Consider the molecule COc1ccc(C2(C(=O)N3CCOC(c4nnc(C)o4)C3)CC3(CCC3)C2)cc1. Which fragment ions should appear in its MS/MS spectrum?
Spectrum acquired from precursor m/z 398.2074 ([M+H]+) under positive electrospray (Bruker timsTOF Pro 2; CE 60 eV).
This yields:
strong (>30%): 121.0656 [C8H9O+] 133.0658 [C9H9O+] 144.0578 145.0653 [C10H9O+] 158.0736 159.0813 [C11H11O+]
medium (5-30%): 77.0393 [C6H5+] 91.0549 [C7H7+] 115.0554 [C9H7+] 127.0550 [C10H7+] 128.0626 [C10H8+] 129.0707 [C10H9+] 146.0730 147.0815 [C10H11O+] 172.0893 173.0968 [C12H13O+]
Collision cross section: 190.6
